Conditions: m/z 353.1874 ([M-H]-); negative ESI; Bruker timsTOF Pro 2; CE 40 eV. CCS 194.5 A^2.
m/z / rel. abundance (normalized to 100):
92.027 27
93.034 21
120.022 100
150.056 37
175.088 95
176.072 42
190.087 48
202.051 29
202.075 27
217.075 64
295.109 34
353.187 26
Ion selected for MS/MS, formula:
C21H25N2O3-
State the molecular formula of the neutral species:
C21H26N2O3
Deduced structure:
COc1ccc(C(=O)NC(C(=O)NC(C)c2ccccc2)C(C)C)cc1
